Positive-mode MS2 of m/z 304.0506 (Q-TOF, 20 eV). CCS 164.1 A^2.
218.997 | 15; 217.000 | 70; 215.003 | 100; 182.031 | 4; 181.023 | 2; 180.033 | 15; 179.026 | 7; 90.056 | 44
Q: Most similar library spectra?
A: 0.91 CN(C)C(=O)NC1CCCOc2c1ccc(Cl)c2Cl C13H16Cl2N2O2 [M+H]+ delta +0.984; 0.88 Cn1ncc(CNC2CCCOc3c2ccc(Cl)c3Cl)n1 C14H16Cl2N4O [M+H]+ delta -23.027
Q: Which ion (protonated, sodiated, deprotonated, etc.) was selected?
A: [M+H]+
Q: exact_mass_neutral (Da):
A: 303.0429
Q: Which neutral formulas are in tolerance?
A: C8H12ClF2N3O5 (-0.1 ppm), C13H15Cl2NO3 (+1.4 ppm), C9H10FN5O4S (-1.4 ppm), C11H12Cl2FN5 (-6.8 ppm), C14H10ClN3O3 (+7.4 ppm); 58 CHNOPSFCl formulas within 10 ppm
Q: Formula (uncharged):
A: C13H15Cl2NO3
Q: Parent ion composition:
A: C13H16Cl2NO3+
Q: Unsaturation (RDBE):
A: 6
Q: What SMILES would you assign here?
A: COCC(=O)NC1CCCOc2c1ccc(Cl)c2Cl
Q: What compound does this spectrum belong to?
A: N-(8,9-dichloro-2,3,4,5-tetrahydro-1-benzoxepin-5-yl)-2-methoxyacetamide
